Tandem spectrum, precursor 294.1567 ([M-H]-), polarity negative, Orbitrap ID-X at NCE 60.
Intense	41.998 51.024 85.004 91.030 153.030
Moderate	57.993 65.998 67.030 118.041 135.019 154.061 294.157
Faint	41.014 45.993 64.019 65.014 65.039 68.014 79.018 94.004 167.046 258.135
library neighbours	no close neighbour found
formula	C13H21N5O3
fragments	153.030 C6H5N2O3-, 51.024 C4H3-, 41.998 CNO-
diagnostic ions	41.998 = cyanate
groups	amide, primary amine, nitro, pyrrolidine, pyrazole
smiles	CCCc1[nH]nc(C(=O)N2CC(CN)CC2C)c1[N+](=O)[O-]
